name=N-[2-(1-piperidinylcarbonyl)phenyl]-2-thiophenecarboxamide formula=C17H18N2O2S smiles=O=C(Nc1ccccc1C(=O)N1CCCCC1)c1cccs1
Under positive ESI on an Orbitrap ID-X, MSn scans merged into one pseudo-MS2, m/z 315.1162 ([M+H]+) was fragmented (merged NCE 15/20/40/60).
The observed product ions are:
moz:230.0270, ab:567, assignment:C12H8NO2S+
moz:146.0234, ab:550, assignment:C8H4NO2+
moz:110.9897, ab:577, assignment:C5H3OS+
moz:90.0337, ab:340, assignment:C6H4N+
moz:86.0960, ab:999, assignment:C5H12N+
moz:82.9948, ab:24, assignment:C4H3S+
moz:64.0180, ab:40, assignment:C4H2N+
moz:63.0228, ab:60
